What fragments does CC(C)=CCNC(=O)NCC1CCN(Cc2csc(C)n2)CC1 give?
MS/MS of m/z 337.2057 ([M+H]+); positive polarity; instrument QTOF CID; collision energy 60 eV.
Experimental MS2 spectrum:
MZ abundance Ion
70.996 368
96.082 50 C6H10N+
98.097 27 C6H12N+
110.097 59 C7H12N+
112.022 1000 C5H6NS+
